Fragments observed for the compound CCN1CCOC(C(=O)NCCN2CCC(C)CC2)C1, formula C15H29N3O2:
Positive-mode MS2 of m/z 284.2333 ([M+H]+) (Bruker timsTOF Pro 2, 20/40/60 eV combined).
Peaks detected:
72.0448 3 C3H6NO+
84.0809 15 C5H10N+
100.0760 13 C5H10NO+
114.0553 5 C5H8NO2+
114.0918 48 C6H12NO+
126.1282 6 C8H16N+
185.1289 33 C9H17N2O2+
284.2343 100 C15H30N3O2+
